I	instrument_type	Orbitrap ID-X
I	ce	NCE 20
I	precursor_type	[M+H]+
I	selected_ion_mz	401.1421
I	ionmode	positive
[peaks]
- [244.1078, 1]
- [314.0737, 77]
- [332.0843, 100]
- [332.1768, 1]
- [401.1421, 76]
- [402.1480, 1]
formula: C20H18F2N4O3
fragments: 314.0737 C16H10F2N3O2+
name: N-(2,4-DIFLUOROPHENYL)-2-[3-(MORPHOLINE-4-CARBONYL)-1H-INDAZOL-1-YL]ACETAMIDE
smiles: O=C(c1nn(CC(=O)Nc2ccc(F)cc2F)c2ccccc12)N1CCOCC1
